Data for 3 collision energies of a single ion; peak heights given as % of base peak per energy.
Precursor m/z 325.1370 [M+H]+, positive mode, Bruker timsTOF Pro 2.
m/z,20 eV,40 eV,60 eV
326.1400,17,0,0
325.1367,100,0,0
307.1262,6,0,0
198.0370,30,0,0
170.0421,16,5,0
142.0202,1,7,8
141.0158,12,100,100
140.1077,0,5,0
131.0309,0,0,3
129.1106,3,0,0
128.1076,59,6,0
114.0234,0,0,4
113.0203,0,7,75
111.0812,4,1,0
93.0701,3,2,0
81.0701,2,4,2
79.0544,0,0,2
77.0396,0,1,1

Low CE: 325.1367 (C16H19F2N2O3+) most intense. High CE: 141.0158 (C7H3F2O+) most intense.
Formula	C16H18F2N2O3
Smiles	O=C(NCC(=O)N1CC2(CCOCC2)C1)c1cc(F)cc(F)c1
